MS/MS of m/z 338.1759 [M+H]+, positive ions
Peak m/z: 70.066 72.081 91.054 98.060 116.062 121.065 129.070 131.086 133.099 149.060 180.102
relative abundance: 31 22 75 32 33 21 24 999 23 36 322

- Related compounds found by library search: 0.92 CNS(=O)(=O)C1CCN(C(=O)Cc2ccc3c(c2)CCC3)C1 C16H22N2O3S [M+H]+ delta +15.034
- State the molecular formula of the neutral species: C21H23NO3
- Peak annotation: 180.102 C10H14NO2+, 149.060 C9H9O2+, 131.086 C10H11+, 116.062 C9H8+, 98.060 C5H8NO+, 91.054 C7H7+, 70.066 C4H8N+
- Which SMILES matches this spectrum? CN(CC1COc2ccccc2O1)C(=O)Cc1ccc2c(c1)CCC2
- Proposed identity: N-[(2,3-dihydro-1,4-benzodioxin-2-yl)methyl]-2-(2,3-dihydro-1H-inden-5-yl)-N-methylacetamide
- Instrument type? Bruker timsTOF Pro 2
- Which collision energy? 40 eV
- CCS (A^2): 180.4
